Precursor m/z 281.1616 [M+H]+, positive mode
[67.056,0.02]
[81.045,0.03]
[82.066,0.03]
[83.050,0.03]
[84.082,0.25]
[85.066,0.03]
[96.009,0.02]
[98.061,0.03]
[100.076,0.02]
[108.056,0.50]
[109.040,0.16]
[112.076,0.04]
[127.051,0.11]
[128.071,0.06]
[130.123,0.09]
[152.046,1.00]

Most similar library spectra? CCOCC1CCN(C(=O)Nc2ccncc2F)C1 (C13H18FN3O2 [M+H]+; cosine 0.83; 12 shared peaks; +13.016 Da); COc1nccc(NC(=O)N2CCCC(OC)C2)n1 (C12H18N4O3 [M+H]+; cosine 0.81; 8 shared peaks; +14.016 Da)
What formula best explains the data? C13H20N4O3
What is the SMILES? CCOCC1CCN(C(=O)Nc2ccnc(OC)n2)C1
Which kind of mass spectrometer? Bruker timsTOF Pro 2
Energy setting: 40 eV
CCS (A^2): 169.6
